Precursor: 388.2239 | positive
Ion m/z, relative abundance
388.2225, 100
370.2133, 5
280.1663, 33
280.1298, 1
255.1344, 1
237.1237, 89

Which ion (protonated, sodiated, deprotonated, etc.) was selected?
[M+H]+
Which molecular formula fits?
C21H29N3O4
Give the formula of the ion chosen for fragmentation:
C21H30N3O4+
What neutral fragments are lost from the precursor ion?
H2O (water) to 370.2133
Structural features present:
amide, methoxy, benzene ring, pyrazole
Resolved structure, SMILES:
COCCn1nc(C(=O)NCCOc2ccccc2C)c2c1C(C)OC(C)C2
Instrument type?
Bruker timsTOF Pro 2
Collision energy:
20 eV
Collision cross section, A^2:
196.5
